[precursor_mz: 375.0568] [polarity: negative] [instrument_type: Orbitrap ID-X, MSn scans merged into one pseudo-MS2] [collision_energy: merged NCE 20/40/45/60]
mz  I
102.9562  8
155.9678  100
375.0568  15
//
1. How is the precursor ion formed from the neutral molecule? [M-H]-
2. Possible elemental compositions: C14H16O12 (-0.3 ppm), C12H18ClN6O2PS (+0.7 ppm), C18H17ClN2O3S (-2.0 ppm); 91 CHNOPSFCl formulas within 5 ppm
3. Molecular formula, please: C18H17ClN2O3S
4. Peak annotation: 155.9678 C6H3ClNS-
5. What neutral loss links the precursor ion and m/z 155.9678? C12H13NO3
6. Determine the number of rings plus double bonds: 11
7. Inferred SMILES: CCOC(=O)c1ccc(NC(=O)c2cc3sc(Cl)cc3n2CC)cc1
8. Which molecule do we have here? ETHYL 4-{2-CHLORO-4-ETHYL-4H-THIENO[3,2-B]PYRROLE-5-AMIDO}BENZOATE
